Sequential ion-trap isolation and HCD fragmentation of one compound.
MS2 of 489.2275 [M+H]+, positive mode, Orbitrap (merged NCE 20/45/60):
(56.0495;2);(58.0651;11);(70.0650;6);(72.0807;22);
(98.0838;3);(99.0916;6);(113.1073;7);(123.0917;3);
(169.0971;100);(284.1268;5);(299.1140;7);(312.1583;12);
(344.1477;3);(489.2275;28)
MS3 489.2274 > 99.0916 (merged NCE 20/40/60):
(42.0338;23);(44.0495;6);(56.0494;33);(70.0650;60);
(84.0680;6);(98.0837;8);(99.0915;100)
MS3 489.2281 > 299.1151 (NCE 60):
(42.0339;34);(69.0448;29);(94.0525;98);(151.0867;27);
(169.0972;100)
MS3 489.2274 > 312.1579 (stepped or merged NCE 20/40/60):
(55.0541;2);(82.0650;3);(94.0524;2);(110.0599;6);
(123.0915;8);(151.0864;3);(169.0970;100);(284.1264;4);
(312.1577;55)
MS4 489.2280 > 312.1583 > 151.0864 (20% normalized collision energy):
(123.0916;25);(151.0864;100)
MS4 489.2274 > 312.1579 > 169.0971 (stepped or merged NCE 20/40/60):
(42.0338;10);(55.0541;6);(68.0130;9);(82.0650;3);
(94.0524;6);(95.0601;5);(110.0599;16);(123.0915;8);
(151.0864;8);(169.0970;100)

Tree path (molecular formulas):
C23H33N6O4S+ -(C18H22N4O4S)-> C5H11N2+
formula	C23H32N6O4S
class	Benzenesulfonamides
smiles	CCCc1nc(C)c2c(=O)nc(-c3cc(S(=O)(=O)N4CCN(CC)CC4)ccc3OCC)[nH]n12
